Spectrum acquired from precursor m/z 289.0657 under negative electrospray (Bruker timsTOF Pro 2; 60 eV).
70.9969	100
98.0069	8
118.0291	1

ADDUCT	[M-H]-
FORMULA	C14H14N2O3S
PRECURSOR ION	C14H13N2O3S-
FRAGMENTS	98.0069 C4H4NS-
SMILES	Cc1ncsc1C(=O)Nc1ccc(CCC(=O)O)cc1
